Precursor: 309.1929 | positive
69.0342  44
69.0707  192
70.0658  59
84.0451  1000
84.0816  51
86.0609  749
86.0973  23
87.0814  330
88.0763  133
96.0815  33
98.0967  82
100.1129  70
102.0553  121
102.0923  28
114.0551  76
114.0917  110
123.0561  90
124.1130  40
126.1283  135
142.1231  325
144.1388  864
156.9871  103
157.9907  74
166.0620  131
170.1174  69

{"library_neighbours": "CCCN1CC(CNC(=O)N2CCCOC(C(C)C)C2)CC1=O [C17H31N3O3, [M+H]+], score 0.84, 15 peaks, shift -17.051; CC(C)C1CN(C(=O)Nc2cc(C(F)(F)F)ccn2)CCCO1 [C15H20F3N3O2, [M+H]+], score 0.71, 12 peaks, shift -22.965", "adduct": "[M+H]+", "formula": "C15H24N4O3", "fragments": "144.1388 C8H18NO+; 86.0609 C4H8NO+; 84.0451 C4H6NO+", "groups": "urea", "smiles": "CC(C)C1CN(C(=O)NCc2noc(C3CC3)n2)CCCO1", "instrument": "Bruker timsTOF Pro 2", "collision_energy": "40 eV", "ccs": "176.2"}
